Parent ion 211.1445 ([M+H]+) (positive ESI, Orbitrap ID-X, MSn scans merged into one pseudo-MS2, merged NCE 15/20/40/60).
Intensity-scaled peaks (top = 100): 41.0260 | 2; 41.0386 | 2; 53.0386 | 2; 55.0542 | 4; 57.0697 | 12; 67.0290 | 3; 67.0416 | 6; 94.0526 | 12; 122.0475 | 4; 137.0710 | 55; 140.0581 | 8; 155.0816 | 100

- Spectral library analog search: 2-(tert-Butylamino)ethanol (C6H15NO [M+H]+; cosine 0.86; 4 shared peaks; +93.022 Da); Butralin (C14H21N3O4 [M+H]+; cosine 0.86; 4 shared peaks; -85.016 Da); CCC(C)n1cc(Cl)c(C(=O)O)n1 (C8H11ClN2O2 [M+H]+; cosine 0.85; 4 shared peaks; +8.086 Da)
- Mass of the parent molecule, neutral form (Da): 210.1368
- What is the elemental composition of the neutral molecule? C11H18N2O2
- Composition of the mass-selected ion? C11H19N2O2+
- What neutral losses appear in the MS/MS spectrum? C4H8 (butene) to 155.0816
- Which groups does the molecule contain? carboxylic acid; pyrazole
- Report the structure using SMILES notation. CC(C)c1cc(C(=O)O)nn1C(C)(C)C
